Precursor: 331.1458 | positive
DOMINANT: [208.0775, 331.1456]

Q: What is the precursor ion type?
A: [M+H]+
Q: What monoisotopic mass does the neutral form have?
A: 330.1380
Q: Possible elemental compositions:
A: C10H21ClF2N6O2 (+0.8 ppm), C18H19FN2O3 (+1.7 ppm), C15H24Cl2N4 (+2.2 ppm), C11H16F2N8O2 (+6.3 ppm), C16H18F4N2O (+9.1 ppm); 57 CHNOPSFCl formulas within 10 ppm
Q: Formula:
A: C18H19FN2O3
Q: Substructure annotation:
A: amide; phenol; aniline nitrogen; benzene ring; morpholine; aryl fluoride
Q: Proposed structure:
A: Cc1ccc(O)c(NC(=O)c2ccc(N3CCOCC3)c(F)c2)c1
Q: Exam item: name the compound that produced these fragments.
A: 3-fluoro-N-(2-hydroxy-5-methylphenyl)-4-(morpholin-4-yl)benzamide
Q: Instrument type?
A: Bruker timsTOF Pro 2
Q: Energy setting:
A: 20 eV
Q: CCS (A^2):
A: 182.4
